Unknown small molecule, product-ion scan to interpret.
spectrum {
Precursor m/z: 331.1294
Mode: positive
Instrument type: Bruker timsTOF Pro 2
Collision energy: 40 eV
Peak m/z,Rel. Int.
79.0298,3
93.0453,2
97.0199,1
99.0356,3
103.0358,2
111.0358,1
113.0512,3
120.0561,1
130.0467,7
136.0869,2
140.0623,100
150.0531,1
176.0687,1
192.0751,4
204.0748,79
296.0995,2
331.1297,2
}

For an [M+H]+ ion, the uncharged species has mass 331.1294 - 1.0073 = 330.1221 Da.
Formula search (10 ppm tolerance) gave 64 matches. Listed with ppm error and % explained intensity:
C13H14F4N6 +1.6 ppm, 100%
C15H20F2N2O2S +2.3 ppm, 100%
C15H15FN6O2 -5.8 ppm, 100%
C10H15FN8O4 +6.3 ppm, 100%
Tie-break: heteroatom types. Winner C13H14F4N6 (+1.6 ppm, RDBE 8); runner-up C15H15FN6O2 needs more element kinds.
Proposed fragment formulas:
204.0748 C8H9F3N3+, loss of C5H6FN3
192.0751 C7H9F3N3+, loss of C6H6FN3
140.0623 C6H7FN3+, loss of C7H8F3N3
Our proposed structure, CN(Cc1nnc2n1CC(C(F)(F)F)CC2)c1nccnc1F, matches the formula C13H14F4N6.
